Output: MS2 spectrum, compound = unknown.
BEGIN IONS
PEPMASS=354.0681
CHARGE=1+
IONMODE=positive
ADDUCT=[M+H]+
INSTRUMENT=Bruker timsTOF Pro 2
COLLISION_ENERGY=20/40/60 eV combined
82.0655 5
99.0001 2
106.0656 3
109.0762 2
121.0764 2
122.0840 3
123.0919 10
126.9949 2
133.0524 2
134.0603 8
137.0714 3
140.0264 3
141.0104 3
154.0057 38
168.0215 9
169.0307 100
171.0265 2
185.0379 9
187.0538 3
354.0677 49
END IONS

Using [M+H]+, the arithmetic 354.0681 - 1.0073 gives 353.0608 Da for M.
124 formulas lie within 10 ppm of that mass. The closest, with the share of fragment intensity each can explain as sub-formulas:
C10H13F2N5O5S +0.8 ppm, 100%
C13H10ClF2N7O +1.4 ppm, 100%
C15H16ClN3O3S +2.1 ppm, 100%
C13H15N5O3S2 -2.3 ppm, 100%
C15H16ClN3O3S and C13H15N5O3S2 explain the fragments about equally well. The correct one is C15H16ClN3O3S (+2.1 ppm, RDBE 9).
Product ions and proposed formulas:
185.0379 C7H9N2O2S+, loss of C8H8ClNO
168.0215 C8H7ClNO+, loss of C7H10N2O2S
154.0057 C7H5ClNO+, loss of C8H12N2O2S
134.0603 C8H8NO+, loss of C7H9ClN2O2S
123.0919 C7H11N2+, loss of C8H6ClNO3S
Confirmed: O=S(=O)(c1cn2c(n1)CCCC2)N1CCOc2c(Cl)cccc21 (C15H16ClN3O3S).
